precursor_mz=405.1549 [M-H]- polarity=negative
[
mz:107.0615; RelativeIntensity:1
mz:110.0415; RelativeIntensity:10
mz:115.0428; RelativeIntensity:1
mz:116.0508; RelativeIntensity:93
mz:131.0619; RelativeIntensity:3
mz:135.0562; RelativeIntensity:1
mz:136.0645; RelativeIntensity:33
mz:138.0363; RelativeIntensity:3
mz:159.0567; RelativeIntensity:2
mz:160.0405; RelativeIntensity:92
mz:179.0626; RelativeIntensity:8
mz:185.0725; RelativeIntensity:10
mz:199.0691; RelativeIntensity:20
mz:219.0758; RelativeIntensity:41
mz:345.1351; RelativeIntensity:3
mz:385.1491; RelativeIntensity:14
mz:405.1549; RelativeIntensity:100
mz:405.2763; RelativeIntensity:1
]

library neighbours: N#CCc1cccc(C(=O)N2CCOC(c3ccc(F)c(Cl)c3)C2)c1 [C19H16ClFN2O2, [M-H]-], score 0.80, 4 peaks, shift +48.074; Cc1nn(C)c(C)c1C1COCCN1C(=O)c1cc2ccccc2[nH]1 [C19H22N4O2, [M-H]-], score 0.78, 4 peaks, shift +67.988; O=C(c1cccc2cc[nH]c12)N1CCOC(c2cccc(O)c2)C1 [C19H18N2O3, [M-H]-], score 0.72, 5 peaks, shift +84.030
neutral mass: 406.1617
candidate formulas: C20H21F3N4O2 (+1.3 ppm), C17H25ClF6N2 (+2.8 ppm), C22H28ClFN2S (-5.9 ppm), C21H27ClN2O4 (-9.3 ppm); 143 CHNOPSFCl formulas within 10 ppm
formula: C20H21F3N4O2
fragments: 385.1491 C20H19F2N4O2-; 219.0758 C9H10F3N2O-; 199.0691 C9H9F2N2O-; 185.0725 C11H9N2O-; 179.0626 C9H8FN2O-; 136.0645 C7H8N2O-; 131.0619 C8H7N2-; 116.0508 C8H6N-
neutral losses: FH (hydrogen fluoride) to 385.1491
rdbe: 11
groups: amide, benzene ring, indole, morpholine, pyrazole, trifluoromethyl
smiles: Cc1nn(CC(F)(F)F)c(C)c1C1COCCN1C(=O)c1cccc2cc[nH]c12
instrument: Bruker timsTOF Pro 2
collision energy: stepped 20/40/60 eV
ccs: 189.3
